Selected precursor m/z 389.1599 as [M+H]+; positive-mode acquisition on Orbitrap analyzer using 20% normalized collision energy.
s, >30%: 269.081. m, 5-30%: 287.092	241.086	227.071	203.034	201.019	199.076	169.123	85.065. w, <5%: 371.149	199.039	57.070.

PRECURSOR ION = C21H25O7+
FORMULA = C21H24O7
RDBE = 10
CLASS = Phenylpropanoids and polyketides > Coumarins and derivatives > Furanocoumarins
SMILES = CC(C)CC(=O)OC(COc1c2occc2cc2ccc(=O)oc12)C(C)(C)O
NAME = Heraclenol 2'-O-isovalerate
